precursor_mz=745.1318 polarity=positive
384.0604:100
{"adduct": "[2M+Na]+", "formula": "C14H14F3N3O3S", "instrument": "Bruker timsTOF Pro 2", "collision_energy": "60 eV", "ccs": "243.8"}
